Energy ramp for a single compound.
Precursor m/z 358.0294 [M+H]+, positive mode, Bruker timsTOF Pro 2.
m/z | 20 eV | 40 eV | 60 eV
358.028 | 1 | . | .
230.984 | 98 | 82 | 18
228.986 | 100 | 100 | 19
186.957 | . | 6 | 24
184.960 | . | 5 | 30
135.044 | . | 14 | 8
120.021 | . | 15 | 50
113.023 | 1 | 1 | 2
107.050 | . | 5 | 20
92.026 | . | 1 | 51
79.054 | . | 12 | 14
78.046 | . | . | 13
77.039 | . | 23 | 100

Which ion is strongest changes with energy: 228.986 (C9H10BrO2+) at the low end, 77.039 (C6H5+) at the high end.
FRAGMENTS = 228.986 C9H10BrO2+; 184.960 C7H6BrO+; 135.044 C8H7O2+; 107.050 C7H7O+; 77.039 C6H5+
FORMULA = C14H16BrNO5
SMILES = COc1cc(CNC(=O)C2CC2C(=O)O)cc(Br)c1OC
